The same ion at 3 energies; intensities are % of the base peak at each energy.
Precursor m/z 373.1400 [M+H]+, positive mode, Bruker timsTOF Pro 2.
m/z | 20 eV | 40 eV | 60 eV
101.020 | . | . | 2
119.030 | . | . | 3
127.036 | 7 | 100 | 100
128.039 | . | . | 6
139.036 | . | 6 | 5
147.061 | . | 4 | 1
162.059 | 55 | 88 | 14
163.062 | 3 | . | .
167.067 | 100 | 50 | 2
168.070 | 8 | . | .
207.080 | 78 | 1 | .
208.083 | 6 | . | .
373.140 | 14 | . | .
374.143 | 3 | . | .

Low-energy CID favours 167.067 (C10H9F2+), whereas high-energy CID favours 127.036 (C7H5F2+).
Formula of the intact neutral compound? C17H22F2N2O3S. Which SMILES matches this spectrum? CN(CC(=O)NC1(c2c(F)cccc2F)CCC1)C1CCS(=O)(=O)C1.
